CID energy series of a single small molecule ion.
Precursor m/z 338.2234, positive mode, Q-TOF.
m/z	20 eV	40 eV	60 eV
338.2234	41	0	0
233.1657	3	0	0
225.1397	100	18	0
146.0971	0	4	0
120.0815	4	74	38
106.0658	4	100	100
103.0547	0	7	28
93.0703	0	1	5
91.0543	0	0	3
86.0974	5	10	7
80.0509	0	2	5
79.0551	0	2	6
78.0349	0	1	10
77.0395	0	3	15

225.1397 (C15H17N2+) rules the low-energy spectrum, and 106.0658 (C7H8N+) rules the high-energy one.
Question: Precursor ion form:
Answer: [M+H]+
Question: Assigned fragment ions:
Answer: 225.1397 C15H17N2+, 120.0815 C8H10N+, 106.0658 C7H8N+, 103.0547 C8H7+, 77.0395 C6H5+
Question: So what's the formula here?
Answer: C21H27N3O
Question: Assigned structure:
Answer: c1ccccc1CC(NC(C)c1ccncc1)C(=O)N1CCCCC1
Question: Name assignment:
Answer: 3-phenyl-1-(piperidin-1-yl)-2-{[1-(pyridin-4-yl)ethyl]amino}propan-1-one
